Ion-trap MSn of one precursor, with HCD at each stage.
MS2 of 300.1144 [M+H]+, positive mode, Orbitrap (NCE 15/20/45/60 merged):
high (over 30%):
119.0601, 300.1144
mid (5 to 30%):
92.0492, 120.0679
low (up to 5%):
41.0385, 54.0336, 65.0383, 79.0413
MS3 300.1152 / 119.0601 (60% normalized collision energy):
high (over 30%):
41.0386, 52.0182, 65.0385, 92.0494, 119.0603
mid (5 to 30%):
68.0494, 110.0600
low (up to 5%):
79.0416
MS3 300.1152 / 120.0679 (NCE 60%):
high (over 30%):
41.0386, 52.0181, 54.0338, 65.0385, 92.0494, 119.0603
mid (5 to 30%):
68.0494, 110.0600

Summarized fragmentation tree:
C16H15FN3O2+, minus C9H8FNO2 gives C7H7N2+
C16H15FN3O2+, minus C9H7FNO2 gives C7H8N2+
{"formula": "C16H14FN3O2", "smiles": "O=C(c1ccnc(C2CC2)n1)N1CCOc2cccc(F)c21"}
